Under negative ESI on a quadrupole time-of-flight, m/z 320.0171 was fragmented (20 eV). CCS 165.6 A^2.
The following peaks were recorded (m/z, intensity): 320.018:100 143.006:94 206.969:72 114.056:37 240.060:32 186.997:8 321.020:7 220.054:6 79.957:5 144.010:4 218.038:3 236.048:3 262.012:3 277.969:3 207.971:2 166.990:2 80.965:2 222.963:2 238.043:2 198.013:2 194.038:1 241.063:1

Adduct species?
[M-H]-
Which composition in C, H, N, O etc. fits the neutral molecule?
C12H13ClFNO4S
Annotated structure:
O=C(O)CN(CC=C)S(=O)(=O)Cc1cc(Cl)ccc1F
Give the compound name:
2-[N-(prop-2-en-1-yl)(5-chloro-2-fluorophenyl)methanesulfonamido]acetic acid
